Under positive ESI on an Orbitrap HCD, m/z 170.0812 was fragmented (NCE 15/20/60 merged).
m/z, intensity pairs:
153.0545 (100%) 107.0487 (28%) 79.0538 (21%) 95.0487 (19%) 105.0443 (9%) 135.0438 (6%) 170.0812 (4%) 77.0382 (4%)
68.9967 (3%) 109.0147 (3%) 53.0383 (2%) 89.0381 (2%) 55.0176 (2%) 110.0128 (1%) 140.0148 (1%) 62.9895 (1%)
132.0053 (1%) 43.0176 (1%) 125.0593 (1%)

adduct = [M+H]+
formula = C8H11NO3
np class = Alkaloids / Tyrosine alkaloids / Phenylethylamines
smiles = c1(CCN)cc(O)c(O)c(O)c1
name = 5-Hydroxydopamine
reported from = Vachellia rigidula
